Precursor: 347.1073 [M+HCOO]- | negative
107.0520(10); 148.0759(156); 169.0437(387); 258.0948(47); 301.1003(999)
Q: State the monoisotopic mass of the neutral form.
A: 302.1089
Q: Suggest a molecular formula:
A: C16H18N2O2S
Q: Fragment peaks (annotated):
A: 301.1003 C16H17N2O2S-, 169.0437 C7H9N2OS-, 148.0759 C9H10NO-
Q: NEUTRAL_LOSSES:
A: CH2O2 (formic acid from the adduct) to 301.1003
Q: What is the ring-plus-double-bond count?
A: 9
Q: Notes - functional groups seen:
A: urea, benzene ring, thiophene
Q: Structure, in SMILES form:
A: Cc1ccsc1CNC(=O)NC1COc2ccccc2C1
Q: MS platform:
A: Bruker timsTOF Pro 2
Q: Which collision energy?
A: 20 eV
Q: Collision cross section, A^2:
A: 196.1
